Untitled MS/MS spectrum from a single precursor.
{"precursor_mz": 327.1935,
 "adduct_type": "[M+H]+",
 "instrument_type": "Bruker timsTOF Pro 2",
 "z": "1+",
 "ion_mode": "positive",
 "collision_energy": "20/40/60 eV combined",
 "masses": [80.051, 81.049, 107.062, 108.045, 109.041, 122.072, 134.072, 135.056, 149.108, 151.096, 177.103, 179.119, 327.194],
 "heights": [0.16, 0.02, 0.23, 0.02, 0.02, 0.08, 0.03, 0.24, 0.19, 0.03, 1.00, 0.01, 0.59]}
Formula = C17H22N6O
Smiles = c1(C2CC2)c(C(=O)N2CCc3nc(N)ncc3C2)cnn1CCC
